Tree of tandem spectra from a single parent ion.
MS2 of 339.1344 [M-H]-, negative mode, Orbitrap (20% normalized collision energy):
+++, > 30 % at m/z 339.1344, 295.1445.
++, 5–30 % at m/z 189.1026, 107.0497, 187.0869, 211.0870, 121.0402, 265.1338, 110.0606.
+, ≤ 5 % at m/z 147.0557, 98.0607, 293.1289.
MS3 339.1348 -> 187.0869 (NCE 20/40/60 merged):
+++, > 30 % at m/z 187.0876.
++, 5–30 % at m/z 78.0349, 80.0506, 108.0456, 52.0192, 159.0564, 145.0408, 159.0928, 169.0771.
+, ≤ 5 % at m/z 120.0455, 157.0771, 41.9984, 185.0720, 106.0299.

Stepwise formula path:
C19H19N2O4- -(C8H8O3)-> C11H11N2O-
Formula: C19H20N2O4
Smiles: O=C(O)c1cncc(C(=O)N2CCC(COCc3ccccc3)C2)c1
